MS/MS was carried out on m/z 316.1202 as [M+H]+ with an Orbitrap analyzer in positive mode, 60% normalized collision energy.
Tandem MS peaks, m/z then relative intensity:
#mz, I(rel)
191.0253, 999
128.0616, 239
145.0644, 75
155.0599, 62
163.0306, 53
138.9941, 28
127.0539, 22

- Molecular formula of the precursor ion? C17H19ClN3O+
- Annotate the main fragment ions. 191.0253 C11H8ClO+, 163.0306 C10H8Cl+, 145.0644 C10H9O+, 128.0616 C10H8+
- State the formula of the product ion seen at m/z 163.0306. C10H8Cl+
- How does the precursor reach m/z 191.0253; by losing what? C6H11N3
- Which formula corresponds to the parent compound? C17H18ClN3O
- Number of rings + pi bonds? 10
- State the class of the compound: Benzenoids > Benzene and substituted derivatives > Halobenzenes
- Structural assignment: Clc1cccc(-c2ccc(CNCCCn3ccnc3)o2)c1
